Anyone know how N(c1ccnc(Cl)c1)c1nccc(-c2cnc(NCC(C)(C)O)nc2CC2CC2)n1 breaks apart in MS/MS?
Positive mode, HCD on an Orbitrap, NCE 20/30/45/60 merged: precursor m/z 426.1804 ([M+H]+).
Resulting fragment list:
m/z (Th) | rel. int.
---: | ---:
55.054 | 0.64
129.021 | 0.11
154.017 | 0.11
159.092 | 0.18
180.033 | 0.11
184.087 | 0.16
199.098 | 0.12
201.114 | 0.10
255.161 | 0.21
312.102 | 0.10
324.077 | 0.12
352.108 | 0.08
354.124 | 0.10
366.124 | 0.09
408.172 | 1.00
426.182 | 0.87
